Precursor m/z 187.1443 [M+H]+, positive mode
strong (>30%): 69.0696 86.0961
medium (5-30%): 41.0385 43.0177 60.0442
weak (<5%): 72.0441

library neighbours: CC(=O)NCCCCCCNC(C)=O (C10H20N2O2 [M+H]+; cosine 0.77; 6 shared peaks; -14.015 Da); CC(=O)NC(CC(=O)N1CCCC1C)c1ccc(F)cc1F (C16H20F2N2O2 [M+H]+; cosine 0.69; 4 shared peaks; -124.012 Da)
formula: C9H18N2O2
fragments: 86.0961 C5H12N+; 69.0696 C5H9+; 43.0177 C2H3O+
class: Carboxylic acids and derivatives / Carboxylic acid derivatives
name: N-(5-acetamidopentyl)acetamide
smiles: CC(=O)NCCCCCNC(C)=O
instrument: Orbitrap ID-X
collision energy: NCE 60%
